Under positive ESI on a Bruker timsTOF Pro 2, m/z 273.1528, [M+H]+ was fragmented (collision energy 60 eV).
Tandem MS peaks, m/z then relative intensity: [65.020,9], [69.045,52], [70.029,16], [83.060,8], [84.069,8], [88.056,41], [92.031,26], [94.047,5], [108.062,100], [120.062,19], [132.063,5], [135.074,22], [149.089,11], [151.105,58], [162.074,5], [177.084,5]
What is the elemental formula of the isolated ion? C12H19F2N4O+. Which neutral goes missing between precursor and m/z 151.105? C6H6N2O. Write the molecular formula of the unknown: C12H18F2N4O. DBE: 5. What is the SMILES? O=C(CCn1cccn1)N1CCN(CC(F)F)CC1. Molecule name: 1-[4-(2,2-difluoroethyl)piperazin-1-yl]-3-(1H-pyrazol-1-yl)propan-1-one.
